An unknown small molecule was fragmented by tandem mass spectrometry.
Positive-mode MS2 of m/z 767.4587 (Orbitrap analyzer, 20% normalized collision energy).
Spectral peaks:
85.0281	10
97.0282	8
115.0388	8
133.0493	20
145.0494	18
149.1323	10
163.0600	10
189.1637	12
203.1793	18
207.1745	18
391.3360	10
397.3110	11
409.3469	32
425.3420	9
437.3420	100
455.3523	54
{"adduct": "[M+H]+", "formula": "C41H66O13", "smiles": "C12CC(C)(C)CCC1(C(=O)O)CCC1(C)C2=CCC2C3(C)CCC(OC4OCC(O)C(O)C4OC4OC(CO)C(O)C(O)C4O)C(C)(CO)C3CCC21C", "name": "Cauloside C", "reported_from": "Hedera taurica, Caulophyllum thalictroides, Caulophyllum robustum, Akebia quinata and 8 more"}
